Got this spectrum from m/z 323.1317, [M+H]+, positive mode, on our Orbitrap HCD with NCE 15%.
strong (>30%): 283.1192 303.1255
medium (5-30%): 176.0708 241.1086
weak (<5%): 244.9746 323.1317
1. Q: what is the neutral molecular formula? C15H16F2N4O2
2. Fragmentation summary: 303.1255 C15H16FN4O2+; 283.1192 C15H15N4O2+; 241.1086 C13H13N4O+
3. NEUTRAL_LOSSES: FH (hydrogen fluoride) to 303.1255
4. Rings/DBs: 9
5. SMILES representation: FC(F)c1c(NC(=O)c2ccc(C)c(NC(C)=O)c2)cnn1C
